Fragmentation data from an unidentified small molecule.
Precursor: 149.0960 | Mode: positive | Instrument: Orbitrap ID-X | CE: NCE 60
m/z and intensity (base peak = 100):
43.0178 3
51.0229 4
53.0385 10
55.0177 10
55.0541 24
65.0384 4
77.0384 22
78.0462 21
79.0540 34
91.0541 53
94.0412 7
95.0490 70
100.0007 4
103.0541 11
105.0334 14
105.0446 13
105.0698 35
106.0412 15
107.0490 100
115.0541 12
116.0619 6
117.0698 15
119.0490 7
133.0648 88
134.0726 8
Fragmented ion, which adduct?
[M+H]+
Based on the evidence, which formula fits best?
C10H12O
Propose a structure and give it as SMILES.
CC(C)c1cccc(=O)cc1
Which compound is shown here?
Nezukone
It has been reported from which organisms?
Etlingera elatior, Alpinia zerumbet
